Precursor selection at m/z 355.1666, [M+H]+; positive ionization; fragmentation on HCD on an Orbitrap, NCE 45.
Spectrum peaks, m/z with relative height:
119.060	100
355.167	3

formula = C21H18N6
smiles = c1cc(N)ccc1-c1nc(-c2ccc(N)cc2)nc(-c2ccc(N)cc2)n1
name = 4,4',4''-(1,3,5-Triazine-2,4,6-triyl)trianiline
